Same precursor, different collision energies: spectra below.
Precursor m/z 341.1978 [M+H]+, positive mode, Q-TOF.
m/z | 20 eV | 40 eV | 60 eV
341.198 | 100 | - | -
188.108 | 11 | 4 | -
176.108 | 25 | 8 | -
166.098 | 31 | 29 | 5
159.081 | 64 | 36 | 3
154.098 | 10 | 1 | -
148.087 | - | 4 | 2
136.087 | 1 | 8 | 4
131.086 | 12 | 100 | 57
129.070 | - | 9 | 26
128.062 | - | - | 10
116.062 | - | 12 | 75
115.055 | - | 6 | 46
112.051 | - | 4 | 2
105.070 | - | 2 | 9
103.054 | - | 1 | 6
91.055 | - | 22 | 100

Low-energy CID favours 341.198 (C19H25N4O2+), whereas high-energy CID favours 91.055 (C7H7+).
FORMULA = C19H24N4O2
SMILES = Cc1ccc(C2CC2)c(C(=O)NCC2CCOC2c2nnc(C)[nH]2)c1
